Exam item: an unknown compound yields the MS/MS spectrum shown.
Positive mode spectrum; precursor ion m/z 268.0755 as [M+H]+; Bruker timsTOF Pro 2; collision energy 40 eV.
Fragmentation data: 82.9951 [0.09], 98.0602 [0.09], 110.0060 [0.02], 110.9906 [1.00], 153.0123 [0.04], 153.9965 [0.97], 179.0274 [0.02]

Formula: C11H13N3O3S. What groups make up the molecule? amide; lactam; thiophene. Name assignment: N2-(1-methyl-2-oxopyrrolidin-3-yl)thiophene-2,5-dicarboxamide. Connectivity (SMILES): CN1CCC(NC(=O)c2ccc(C(N)=O)s2)C1=O.
